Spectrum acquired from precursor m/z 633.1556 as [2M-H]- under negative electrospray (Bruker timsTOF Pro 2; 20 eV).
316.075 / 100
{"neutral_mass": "317.0819", "formula": "C17H16ClNO3"}
